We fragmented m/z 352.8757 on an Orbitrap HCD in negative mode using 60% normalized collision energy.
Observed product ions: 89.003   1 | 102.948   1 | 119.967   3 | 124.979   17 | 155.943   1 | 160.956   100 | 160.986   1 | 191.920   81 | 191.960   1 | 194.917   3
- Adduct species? [M-H]-
- Assign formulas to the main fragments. 191.920 C6H2Cl2OS-; 160.956 C6H3Cl2O-; 124.979 C6H2ClO-
- Assigned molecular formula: C12H6Cl4O2S
- Assigned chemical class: Aryl thioethers
- Predicted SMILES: Oc1c(Cl)cc(Cl)cc1Sc1cc(Cl)cc(Cl)c1O
- Compound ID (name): bithionol
